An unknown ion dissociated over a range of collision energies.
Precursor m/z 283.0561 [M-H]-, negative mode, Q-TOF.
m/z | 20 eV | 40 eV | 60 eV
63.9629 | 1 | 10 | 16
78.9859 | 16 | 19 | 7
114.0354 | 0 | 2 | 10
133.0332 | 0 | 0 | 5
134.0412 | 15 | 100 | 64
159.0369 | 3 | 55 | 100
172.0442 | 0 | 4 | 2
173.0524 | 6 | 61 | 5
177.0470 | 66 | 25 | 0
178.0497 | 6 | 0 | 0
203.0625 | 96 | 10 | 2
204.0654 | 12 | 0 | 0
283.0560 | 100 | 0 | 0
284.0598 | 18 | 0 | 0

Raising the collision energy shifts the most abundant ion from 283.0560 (C12H12FN2O3S-) to 159.0369 (C9H4FN2-).
1. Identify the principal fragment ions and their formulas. 203.0625 C11H8FN2O-; 177.0470 C9H6FN2O-; 173.0524 C10H6FN2-; 159.0369 C9H4FN2-; 134.0412 C8H5FN-; 114.0354 C8H4N-; 78.9859 CH3O2S-; 63.9629 O2S-
2. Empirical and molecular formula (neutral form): C12H13FN2O3S
3. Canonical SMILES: CS(=O)(=O)CCNC(=O)c1c[nH]c2ccc(F)cc12
